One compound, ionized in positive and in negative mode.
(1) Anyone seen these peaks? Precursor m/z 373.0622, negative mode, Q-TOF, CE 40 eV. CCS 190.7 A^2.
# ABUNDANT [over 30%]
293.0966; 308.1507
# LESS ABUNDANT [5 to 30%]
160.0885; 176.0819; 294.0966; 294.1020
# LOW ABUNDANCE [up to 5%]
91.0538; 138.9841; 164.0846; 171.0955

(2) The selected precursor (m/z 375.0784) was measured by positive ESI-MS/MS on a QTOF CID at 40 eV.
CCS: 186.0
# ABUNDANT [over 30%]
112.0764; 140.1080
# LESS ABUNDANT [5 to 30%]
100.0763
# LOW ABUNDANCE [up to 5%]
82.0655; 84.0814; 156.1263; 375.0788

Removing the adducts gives 374.0695 from 373.0622 as [M-H]-; 374.0711 from 375.0784 as [M+H]+.
What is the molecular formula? C15H19ClN2O5S
For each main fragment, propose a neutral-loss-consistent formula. from the [M-H]- precursor, 293.0966 C14H17N2O3S-, 138.9841 C6H3O2S-, 91.0538 C7H7-
SMILES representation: O=C(O)c1ccc(S(=O)(=O)NCC2(N3CCOCC3)CC2)cc1Cl
